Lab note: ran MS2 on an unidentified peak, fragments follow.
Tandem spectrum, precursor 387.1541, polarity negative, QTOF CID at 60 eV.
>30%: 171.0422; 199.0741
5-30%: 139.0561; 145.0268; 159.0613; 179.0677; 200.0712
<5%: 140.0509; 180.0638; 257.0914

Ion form [M+HCOO]-; neutral M computed as 387.1541 - 44.9982 = 342.1559.
Got 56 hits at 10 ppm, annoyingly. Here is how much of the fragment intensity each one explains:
C17H21F3N2O2 +1.1 ppm, 100%
C15H18N8O2 +1.8 ppm, 94%
C17H24F2N2OS -5.4 ppm, 100%
C19H22N2O4 -6.0 ppm, 94%
C19H28ClFS -7.4 ppm, 92%
Tie-break: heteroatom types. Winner C17H21F3N2O2 (+1.1 ppm, RDBE 7); runner-up C17H24F2N2OS needs more element kinds.
Reading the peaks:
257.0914 C12H12F3N2O-, loss of C6H10O3
199.0741 C11H10F3-, loss of C7H12N2O4
179.0677 C11H9F2-, loss of C7H13FN2O4
171.0422 C9H6F3-, loss of C9H16N2O4
159.0613 C11H8F-, loss of C7H14F2N2O4
145.0268 C7H4F3-, loss of C11H18N2O4
Annotated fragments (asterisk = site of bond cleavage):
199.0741 *C1(c2cccc(C(F)(F)F)c2)CCC1
145.0268 *c1cccc(C(F)(F)F)c1
Structure: O=C(CC)NCC(=O)NCC1(c2cccc(C(F)(F)F)c2)CCC1 (C17H21F3N2O2).
